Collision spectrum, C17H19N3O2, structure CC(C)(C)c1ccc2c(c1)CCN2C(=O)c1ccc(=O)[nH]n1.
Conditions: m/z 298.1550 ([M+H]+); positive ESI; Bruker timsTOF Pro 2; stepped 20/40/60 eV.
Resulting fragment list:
strong (>30%): 242.0932 298.1557
medium (5-30%): 95.0247 118.0657 120.0812 123.0194 146.0605 160.1125
